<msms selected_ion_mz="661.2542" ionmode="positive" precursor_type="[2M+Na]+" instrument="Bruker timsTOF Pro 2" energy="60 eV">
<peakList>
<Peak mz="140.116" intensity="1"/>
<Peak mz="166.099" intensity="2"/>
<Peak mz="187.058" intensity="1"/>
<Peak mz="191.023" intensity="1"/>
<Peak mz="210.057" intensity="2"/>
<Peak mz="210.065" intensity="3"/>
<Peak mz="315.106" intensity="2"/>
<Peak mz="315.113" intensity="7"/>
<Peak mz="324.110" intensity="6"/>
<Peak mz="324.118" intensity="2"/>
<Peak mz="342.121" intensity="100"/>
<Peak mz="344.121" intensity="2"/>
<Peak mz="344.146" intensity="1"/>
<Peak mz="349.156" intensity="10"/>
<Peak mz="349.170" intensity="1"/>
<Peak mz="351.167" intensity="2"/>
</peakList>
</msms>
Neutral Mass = 319.1321
Formula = C19H17N3O2
Smiles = O=C(NC1c2ccccc2CC1O)c1ccccc1-n1cccn1
Name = N-(2-hydroxy-2,3-dihydro-1H-inden-1-yl)-2-(1H-pyrazol-1-yl)benzamide
